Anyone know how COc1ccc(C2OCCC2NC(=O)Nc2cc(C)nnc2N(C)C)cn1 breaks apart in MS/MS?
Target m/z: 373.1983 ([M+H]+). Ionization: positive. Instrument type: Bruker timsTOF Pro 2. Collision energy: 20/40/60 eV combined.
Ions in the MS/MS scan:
93.0449	65	C5H5N2+
95.0605	26	C5H7N2+
109.0635	33
110.0716	80	C5H8N3+
121.0638	21
125.0951	25
136.0508	27	C6H6N3O+
137.0822	30	C6H9N4+
138.0903	134	C8H12NO+
151.0980	53	C7H11N4+
153.1140	999	C7H13N4+
179.0933	528	C8H11N4O+
195.1135	38	C10H15N2O2+
373.1992	136	C18H25N6O3+
CCS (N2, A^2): 183.7
